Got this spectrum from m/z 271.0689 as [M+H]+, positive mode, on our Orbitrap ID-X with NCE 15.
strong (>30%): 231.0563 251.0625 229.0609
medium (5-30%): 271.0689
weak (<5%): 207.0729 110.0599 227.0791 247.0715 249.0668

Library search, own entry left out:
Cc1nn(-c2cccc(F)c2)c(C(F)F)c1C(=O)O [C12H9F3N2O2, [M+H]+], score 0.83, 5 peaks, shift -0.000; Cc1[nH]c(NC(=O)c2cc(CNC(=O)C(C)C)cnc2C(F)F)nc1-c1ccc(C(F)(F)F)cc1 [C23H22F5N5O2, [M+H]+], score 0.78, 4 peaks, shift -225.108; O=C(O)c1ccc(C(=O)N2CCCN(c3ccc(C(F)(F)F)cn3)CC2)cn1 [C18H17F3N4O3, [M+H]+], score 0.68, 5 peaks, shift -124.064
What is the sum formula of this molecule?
C12H9F3N2O2
What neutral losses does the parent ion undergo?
FH (hydrogen fluoride) to 251.0625
Structure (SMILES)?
O=C(O)c1cn(Cc2ccccn2)cc1C(F)(F)F
